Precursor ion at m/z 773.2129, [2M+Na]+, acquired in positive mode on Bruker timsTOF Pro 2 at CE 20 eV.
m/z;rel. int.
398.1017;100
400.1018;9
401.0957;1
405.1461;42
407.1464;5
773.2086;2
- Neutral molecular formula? C17H20F3NO3S
- The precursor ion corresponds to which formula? C34H40F6N2NaO6S2+
- Total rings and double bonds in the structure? 7
